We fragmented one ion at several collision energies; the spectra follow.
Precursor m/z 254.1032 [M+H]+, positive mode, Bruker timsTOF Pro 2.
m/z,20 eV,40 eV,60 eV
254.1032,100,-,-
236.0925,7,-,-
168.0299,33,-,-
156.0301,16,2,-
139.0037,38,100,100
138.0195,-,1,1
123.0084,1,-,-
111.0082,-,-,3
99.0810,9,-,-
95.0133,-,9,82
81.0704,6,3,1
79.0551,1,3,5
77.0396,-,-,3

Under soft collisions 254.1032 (C12H16NO5+) leads; under hard collisions 139.0037 (C6H3O4+) leads.
Which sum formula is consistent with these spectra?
C12H15NO5
Output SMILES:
O=C(O)c1ccc(C(=O)NCC2CCCOC2)o1
